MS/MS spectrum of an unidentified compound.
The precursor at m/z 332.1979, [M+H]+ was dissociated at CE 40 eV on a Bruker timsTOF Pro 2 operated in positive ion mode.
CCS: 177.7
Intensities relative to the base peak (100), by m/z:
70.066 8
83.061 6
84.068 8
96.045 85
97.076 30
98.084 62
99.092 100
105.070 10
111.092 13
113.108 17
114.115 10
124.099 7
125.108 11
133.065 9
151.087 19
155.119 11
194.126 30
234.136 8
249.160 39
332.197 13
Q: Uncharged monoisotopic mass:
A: 331.1896
Q: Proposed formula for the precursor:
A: C18H26N3O3+
Q: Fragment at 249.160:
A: C14H21N2O2+
Q: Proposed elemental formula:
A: C18H25N3O3
Q: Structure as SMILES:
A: Cc1cc(CN2CCN(CC(O)COc3ccccc3)CC2)on1
